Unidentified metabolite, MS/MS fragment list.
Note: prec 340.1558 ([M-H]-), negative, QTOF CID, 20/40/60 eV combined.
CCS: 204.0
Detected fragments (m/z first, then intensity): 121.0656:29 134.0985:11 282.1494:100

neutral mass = 341.1627
precursor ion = C20H22NO4-
fragments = 282.1494 C18H20NO2-, 134.0985 C9H12N-, 121.0656 C8H9O-
formula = C20H23NO4
rdbe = 10
groups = carboxylic acid, amide, benzene ring
smiles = CCc1cccc(C)c1NC(=O)c1cc(C)c(OCC(=O)O)c(C)c1
name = 2-{4-[(2-ethyl-6-methylphenyl)carbamoyl]-2,6-dimethylphenoxy}acetic acid
